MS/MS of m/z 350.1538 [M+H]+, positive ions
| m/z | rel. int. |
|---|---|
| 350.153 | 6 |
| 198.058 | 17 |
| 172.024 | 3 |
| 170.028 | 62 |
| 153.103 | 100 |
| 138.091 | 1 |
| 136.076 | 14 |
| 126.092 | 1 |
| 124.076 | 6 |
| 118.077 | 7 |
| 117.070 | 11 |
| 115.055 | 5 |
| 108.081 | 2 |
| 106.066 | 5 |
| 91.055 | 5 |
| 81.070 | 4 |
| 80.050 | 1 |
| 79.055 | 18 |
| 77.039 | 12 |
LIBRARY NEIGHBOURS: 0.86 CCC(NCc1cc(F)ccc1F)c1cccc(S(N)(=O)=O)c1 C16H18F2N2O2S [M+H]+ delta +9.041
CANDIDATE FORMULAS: C17H23N3O3S (+1.5 ppm), C10H26ClFN5O3P (+5.6 ppm), C14H24ClF4NO2 (+9.6 ppm); 61 CHNOPSFCl formulas within 10 ppm
FORMULA: C17H23N3O3S
DIAGNOSTIC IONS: 91.055 = benzyl/tropylium, 77.039 = phenyl
NAME: 3-(1-{[(4,5,6,7-tetrahydro-1,2-benzoxazol-3-yl)methyl]amino}propyl)benzene-1-sulfonamide
SMILES: N(Cc1noc2c1CCCC2)C(CC)c1cccc(S(N)(=O)=O)c1
INSTRUMENT: Bruker timsTOF Pro 2
COLLISION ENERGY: 20/40/60 eV combined
CCS: 185.5
